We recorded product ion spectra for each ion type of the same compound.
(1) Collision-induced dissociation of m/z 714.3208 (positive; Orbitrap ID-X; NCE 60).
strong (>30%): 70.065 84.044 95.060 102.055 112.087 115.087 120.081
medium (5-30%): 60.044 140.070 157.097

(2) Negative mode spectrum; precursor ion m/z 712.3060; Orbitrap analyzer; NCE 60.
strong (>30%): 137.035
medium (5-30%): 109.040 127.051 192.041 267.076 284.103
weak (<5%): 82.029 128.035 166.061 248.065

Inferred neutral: 713.3135 from 714.3208 as [M+H]+; 713.3133 from 712.3060 as [M-H]-
- Formula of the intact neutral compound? C32H43N9O10
- Fragment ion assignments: from the [M+H]+ precursor, 120.081 C8H10N+; 115.087 C5H11N2O+; 95.060 C5H7N2+; 84.044 C4H6NO+; 70.065 C4H8N+
- In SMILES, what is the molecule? CC(=O)NC(CCCN=C(N)N)C(=O)NC(CCC(=O)O)C(=O)NC(C(=O)NC(Cc1ccccc1)C(=O)Nc1ccc([N+](=O)[O-])cc1)C(C)O
- Compound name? RETF
